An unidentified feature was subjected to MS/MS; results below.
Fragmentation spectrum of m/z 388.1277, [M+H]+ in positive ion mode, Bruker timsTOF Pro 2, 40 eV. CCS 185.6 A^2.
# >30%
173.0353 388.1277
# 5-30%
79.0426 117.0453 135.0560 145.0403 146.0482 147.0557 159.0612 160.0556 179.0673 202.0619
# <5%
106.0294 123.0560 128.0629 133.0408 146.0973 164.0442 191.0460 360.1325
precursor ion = C20H17F3N3O2+
fragments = 360.1325 C19H17F3N3O+, 202.0619 C10H8N3O2+, 173.0353 C9H5N2O2+, 147.0557 C8H7N2O+
formula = C20H16F3N3O2
rdbe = 13
groups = amide; benzene ring; pyridine; pyrrolidine; trifluoromethyl
smiles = O=C(c1coc(-c2cccnc2)n1)N1CCCC1(c1ccccc1)C(F)(F)F
